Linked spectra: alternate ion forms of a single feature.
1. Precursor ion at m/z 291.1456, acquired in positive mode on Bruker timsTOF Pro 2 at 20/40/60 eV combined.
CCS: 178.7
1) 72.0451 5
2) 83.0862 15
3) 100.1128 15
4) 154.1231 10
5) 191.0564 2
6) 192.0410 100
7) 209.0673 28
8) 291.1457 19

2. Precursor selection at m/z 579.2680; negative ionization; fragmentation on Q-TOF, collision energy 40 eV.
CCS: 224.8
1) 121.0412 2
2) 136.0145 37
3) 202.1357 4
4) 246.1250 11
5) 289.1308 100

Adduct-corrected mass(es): 290.1383 from 291.1456 as [M+H]+; 290.1376 from 579.2680 as [2M-H]-.
formula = C14H18N4O3
fragments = from the [M+H]+ precursor, 209.0673 C8H9N4O3+; 192.0410 C8H6N3O3+; 154.1231 C9H16NO+; 100.1128 C6H14N+; 83.0862 C6H11+
smiles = N#Cc1cn(CCC(=O)NC2CCCCC2)c(=O)[nH]c1=O
